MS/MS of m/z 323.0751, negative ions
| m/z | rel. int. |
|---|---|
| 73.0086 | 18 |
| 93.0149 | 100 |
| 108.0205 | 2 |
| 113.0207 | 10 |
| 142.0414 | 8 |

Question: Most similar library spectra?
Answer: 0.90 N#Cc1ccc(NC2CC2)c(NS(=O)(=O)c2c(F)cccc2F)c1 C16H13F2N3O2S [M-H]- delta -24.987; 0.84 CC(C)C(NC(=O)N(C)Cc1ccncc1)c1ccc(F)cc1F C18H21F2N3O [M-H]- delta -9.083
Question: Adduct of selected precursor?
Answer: [M-H]-
Question: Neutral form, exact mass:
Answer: 324.0823
Question: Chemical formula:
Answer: C17H10F2N4O
Question: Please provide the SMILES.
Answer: N#Cc1ccc(-n2nccc2NC(=O)c2ccc(F)cc2F)cc1
Question: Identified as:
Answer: N-[1-(4-cyanophenyl)-1H-pyrazol-5-yl]-2,4-difluorobenzamide
Question: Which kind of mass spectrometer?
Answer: Bruker timsTOF Pro 2
Question: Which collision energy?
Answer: 60 eV
Question: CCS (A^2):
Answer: 169.4
